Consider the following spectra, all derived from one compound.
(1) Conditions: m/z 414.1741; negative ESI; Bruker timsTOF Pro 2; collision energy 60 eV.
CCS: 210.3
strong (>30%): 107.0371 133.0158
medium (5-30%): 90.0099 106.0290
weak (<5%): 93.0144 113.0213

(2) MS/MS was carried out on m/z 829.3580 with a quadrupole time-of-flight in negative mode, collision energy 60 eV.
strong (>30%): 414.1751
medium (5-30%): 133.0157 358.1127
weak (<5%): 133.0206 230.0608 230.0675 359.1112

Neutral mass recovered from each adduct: 415.1814 from 414.1741 as [M-H]-; 415.1826 from 829.3580 as [2M-H]-.
formula	C21H23F2N5O2
fragments	from the [2M-H]- precursor, 414.1751 C21H22F2N5O2-, 133.0157 C5HN4O-
smiles	CC(C)(C)n1cc(C#N)c(NC(=O)C2CCN(C(=O)c3ccc(F)cc3F)CC2)n1
